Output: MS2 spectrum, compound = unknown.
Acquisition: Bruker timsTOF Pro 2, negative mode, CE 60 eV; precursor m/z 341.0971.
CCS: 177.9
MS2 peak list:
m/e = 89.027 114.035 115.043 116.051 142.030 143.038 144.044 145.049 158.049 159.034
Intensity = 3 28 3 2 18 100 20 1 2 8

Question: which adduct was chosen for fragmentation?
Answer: [M-H]-
Question: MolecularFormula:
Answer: C18H18N2O3S
Question: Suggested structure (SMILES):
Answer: [nH]1c(=O)ccc2cc(S(=O)(=O)NCCCc3ccccc3)ccc12
